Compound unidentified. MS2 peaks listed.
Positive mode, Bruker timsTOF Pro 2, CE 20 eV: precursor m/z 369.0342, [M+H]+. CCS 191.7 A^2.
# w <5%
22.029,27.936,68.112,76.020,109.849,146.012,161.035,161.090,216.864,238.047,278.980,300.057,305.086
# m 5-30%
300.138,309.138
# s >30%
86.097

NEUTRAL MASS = 368.0267
FORMULA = C12H17ClN2O5S2
RDBE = 5
GROUPS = carboxylic acid, amide, sulfonamide, thiophene, aryl chloride
NAME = (2S)-2-[2-(5-chlorothiophene-2-sulfonamido)acetamido]hexanoic acid
SMILES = CCCCC(NC(=O)CNS(=O)(=O)c1ccc(Cl)s1)C(=O)O
